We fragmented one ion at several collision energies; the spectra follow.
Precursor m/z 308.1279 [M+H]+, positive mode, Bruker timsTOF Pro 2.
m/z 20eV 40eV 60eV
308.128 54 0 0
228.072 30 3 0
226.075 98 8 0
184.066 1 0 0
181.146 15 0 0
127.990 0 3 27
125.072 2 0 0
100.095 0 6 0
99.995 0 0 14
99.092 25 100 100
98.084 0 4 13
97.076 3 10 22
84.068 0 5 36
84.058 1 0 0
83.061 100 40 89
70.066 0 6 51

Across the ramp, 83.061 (C4H7N2+) is the base peak at the low end and 99.092 (C5H11N2+) at the high end.
{"fragments": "226.075 C10H13ClN3O+, 181.146 C9H17N4+, 127.990 C5H3ClNO+, 99.995 C4H3ClN+, 99.092 C5H11N2+, 98.084 C5H10N2+, 97.076 C5H9N2+, 84.068 C4H8N2+", "formula": "C14H18ClN5O", "smiles": "Clc1c[nH]c(C(=O)N2CCN(C)C(c3nccn3C)C2)c1"}
